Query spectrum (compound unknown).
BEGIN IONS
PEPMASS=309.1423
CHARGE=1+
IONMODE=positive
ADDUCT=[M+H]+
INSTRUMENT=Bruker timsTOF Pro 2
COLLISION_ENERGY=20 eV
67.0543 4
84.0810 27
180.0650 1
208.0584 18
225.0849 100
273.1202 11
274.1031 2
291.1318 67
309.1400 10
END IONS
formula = C13H19F3N2O3
groups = amide, lactam, alcohol, trifluoromethyl
smiles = CC1(O)CC(NC(=O)C2CCCN(CC(F)(F)F)C2=O)C1
